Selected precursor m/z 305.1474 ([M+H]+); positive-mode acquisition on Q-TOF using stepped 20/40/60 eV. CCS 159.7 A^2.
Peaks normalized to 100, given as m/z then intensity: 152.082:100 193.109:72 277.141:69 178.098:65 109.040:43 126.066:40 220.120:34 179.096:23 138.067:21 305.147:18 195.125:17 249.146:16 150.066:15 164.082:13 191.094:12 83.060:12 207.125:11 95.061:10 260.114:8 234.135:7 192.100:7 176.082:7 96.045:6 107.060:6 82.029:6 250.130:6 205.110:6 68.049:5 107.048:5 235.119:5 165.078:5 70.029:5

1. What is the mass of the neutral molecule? 304.1396
2. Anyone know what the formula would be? C12H16N8O2
3. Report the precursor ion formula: C12H17N8O2+
4. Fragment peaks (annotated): 193.109 C9H13N4O+; 178.098 C9H12N3O+; 152.082 C7H10N3O+
5. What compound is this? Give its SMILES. COc1ccnc(N2CCN(C(=O)Cn3cnnn3)CC2)n1
